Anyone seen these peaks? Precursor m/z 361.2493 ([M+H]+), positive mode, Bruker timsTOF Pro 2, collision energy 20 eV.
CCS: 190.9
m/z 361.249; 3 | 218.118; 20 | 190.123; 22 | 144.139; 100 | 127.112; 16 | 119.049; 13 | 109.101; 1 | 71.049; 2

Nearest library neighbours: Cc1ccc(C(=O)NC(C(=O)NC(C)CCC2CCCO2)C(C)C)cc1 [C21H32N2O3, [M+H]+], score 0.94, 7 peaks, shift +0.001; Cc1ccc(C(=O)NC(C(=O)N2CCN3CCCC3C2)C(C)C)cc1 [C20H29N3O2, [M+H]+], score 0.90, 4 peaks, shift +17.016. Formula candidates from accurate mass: C21H32N2O3 (+2.0 ppm), C11H30F2N8O3 (+3.1 ppm), C15H33N6O2P (+4.9 ppm), C18H36N2O3S (-7.3 ppm), C19H31F3N2O (+8.8 ppm); 21 CHNOPSFCl formulas within 10 ppm. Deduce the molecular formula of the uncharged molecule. C21H32N2O3. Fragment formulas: 218.118 C13H16NO2+, 190.123 C12H16NO+, 144.139 C8H18NO+. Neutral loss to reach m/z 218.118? C8H17NO. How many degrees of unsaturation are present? 7. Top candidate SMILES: Cc1ccccc1C(=O)NC(C(=O)NC(C)CCC1CCCO1)C(C)C. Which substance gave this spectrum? 3-methyl-2-[(2-methylphenyl)formamido]-N-[4-(oxolan-2-yl)butan-2-yl]butanamide.
